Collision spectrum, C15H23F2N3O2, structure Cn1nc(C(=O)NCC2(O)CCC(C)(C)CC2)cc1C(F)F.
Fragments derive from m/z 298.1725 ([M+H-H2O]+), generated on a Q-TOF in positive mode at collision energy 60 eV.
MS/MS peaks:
30-100%: m/z 159.0368
5-30%: m/z 79.0547; 80.0377; 81.0711
0-5%: m/z 83.0289; 95.0864
